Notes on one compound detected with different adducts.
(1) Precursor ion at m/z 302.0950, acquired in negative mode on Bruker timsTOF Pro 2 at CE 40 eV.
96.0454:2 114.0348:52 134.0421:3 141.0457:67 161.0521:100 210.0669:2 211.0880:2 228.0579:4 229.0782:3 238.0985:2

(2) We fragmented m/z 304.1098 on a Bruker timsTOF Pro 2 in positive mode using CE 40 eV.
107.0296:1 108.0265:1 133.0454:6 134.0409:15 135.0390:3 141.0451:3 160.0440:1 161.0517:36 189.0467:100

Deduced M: 303.1023 from 302.0950 as [M-H]-, 303.1025 from 304.1098 as [M+H]+.
Top-ranked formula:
C15H14FN3O3
Peak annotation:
from the [M+H]+ precursor, 189.0467 C10H6FN2O+; 161.0517 C9H6FN2+; 141.0451 C9H5N2+; 134.0409 C8H5FN+
Enter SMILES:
c1cnn(-c2ccc(C(=O)N3CCCC3C(=O)O)cc2F)c1
